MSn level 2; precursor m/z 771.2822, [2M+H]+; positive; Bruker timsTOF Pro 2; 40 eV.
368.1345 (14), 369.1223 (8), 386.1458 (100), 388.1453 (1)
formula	C19H20FN5OS
fragments	368.1345 C19H19FN5S+
smiles	NCC1CCCCN1C(=O)c1nc(-c2cccs2)n(-c2ccc(F)cc2)n1
name	1-{1-[1-(4-fluorophenyl)-5-(thiophen-2-yl)-1H-1,2,4-triazole-3-carbonyl]piperidin-2-yl}methanamine
